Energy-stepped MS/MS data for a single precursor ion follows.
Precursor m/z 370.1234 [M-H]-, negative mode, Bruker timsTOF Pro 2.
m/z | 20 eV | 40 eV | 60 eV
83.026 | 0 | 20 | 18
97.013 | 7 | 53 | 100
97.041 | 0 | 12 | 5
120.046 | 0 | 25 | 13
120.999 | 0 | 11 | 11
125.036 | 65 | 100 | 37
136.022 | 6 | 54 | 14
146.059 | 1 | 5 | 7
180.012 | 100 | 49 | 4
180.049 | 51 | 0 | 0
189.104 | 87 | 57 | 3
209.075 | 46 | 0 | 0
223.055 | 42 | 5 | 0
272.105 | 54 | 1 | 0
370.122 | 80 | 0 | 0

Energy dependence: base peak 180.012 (C8H6NO2S-) at low CE -> 97.013 (C5H5S-) at high CE.
Formula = C19H21N3O3S
Smiles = Cc1ccc(C(=O)NCC(=O)N2CCN(C(=O)c3ccccc3)CC2)s1
Name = N-[2-(4-benzoylpiperazin-1-yl)-2-oxoethyl]-5-methylthiophene-2-carboxamide
